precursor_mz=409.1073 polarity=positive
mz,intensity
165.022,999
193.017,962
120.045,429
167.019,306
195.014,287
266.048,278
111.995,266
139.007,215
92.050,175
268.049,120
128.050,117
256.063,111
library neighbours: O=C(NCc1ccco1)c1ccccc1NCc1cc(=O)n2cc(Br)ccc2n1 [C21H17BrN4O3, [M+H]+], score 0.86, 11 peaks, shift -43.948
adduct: [M+H]+
neutral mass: 408.0989
formula: C21H17ClN4O3
precursor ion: C21H18ClN4O3+
fragments: 266.048 C15H9ClN3+, 256.063 C14H11ClN3+, 193.017 C9H6ClN2O+, 165.022 C8H6ClN2+, 120.045 C7H6NO+, 92.050 C6H6N+
smiles: O=C(NCc1ccco1)c1ccccc1NCc1cc(=O)n2cc(Cl)ccc2n1
instrument: Bruker timsTOF Pro 2
collision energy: 60 eV
ccs: 195.2
